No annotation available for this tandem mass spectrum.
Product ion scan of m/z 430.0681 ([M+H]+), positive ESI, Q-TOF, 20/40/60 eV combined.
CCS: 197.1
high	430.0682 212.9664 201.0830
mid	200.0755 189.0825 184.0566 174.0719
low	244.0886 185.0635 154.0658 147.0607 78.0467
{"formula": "C19H17BrFN5O", "groups": "amide, benzene ring, imidazole, pyrazole, aryl fluoride, aryl bromide", "smiles": "O=C(c1nn2c(c1Br)CCC2)N1CCc2c(ncn2-c2ccc(F)cc2)C1"}
